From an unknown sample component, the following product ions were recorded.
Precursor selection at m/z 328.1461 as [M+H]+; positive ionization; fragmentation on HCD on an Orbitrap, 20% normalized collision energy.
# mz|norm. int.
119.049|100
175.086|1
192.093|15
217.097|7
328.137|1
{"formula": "C18H18FN3O2", "smiles": "CC(CC(=O)Nc1ccc(F)cc1)=NNC(=O)c1ccccc1C"}
